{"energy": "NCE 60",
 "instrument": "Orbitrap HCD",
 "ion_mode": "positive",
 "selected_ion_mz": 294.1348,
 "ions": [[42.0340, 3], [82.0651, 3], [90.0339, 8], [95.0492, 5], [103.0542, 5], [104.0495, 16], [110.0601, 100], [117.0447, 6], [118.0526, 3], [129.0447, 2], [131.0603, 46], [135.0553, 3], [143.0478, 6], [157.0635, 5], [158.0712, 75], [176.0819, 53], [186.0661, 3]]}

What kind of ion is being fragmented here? [M+H]+
Q: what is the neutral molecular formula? C16H15N5O
Fragment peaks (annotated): 186.0661 C10H8N3O+; 158.0712 C9H8N3+; 157.0635 C9H7N3+; 143.0478 C8H5N3+; 118.0526 C7H6N2+; 117.0447 C7H5N2+; 90.0339 C6H4N+
What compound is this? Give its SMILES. Cc1cc(NC(=O)c2cncc(-c3cnn(C)c3)c2)ccn1
